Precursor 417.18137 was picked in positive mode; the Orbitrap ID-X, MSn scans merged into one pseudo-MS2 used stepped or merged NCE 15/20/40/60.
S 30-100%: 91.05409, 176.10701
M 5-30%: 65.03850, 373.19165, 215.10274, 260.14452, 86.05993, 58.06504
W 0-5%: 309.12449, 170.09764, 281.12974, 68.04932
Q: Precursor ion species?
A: [M+H]+
Q: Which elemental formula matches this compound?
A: C22H25FN2O5
Q: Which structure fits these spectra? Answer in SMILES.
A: CN(CCOc1ccccc1F)C(=O)C1CC(O)CN1C(=O)OCc1ccccc1
